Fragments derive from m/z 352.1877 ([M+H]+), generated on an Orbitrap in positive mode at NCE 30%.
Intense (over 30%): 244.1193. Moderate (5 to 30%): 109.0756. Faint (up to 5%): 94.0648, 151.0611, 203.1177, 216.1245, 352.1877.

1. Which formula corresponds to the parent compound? C18H21N7O
2. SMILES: Cc1ccc(NC(=O)C2CCCN(c3ncnc4c3cnn4C)C2)nc1
